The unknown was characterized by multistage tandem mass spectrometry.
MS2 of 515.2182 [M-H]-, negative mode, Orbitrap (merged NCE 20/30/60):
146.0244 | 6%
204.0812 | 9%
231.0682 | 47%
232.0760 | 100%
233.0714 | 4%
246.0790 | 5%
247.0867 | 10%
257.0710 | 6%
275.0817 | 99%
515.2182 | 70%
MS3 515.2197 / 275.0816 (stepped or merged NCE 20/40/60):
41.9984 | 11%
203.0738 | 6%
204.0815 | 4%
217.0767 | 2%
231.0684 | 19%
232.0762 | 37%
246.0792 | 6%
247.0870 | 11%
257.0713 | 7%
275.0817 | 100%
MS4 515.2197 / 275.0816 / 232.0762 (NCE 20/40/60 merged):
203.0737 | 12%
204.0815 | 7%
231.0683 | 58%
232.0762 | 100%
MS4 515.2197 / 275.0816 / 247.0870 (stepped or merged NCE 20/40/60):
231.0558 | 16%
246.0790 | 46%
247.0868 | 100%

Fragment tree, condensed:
C31H27N6O2-, minus C14H16N4 gives C17H11N2O2-, minus CHNO gives C16H10NO-
C31H27N6O2-, minus C14H16N4 gives C17H11N2O2-, minus CO gives C16H11N2O-
{"formula": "C31H28N6O2", "class": "Isoindolines", "smiles": "Cn1cnc(Cn2ccc3ccc(CNCc4[nH]c5ccccc5c4C4NC(=O)c5ccc(O)cc54)cc32)c1"}
